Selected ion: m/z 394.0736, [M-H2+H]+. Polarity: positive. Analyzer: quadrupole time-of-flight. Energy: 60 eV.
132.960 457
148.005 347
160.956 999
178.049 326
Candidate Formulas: C10H18F4N5O3PS (+4.0 ppm), C18H19Cl2N3O3 (+4.1 ppm), C17H18F5NS2 (+4.8 ppm); 174 CHNOPSFCl formulas within 10 ppm
Formula: C18H19Cl2N3O3
Smiles: CC1COC(C)(C)CN1C(=O)c1ccc(Oc2cccc(Cl)c2Cl)nn1
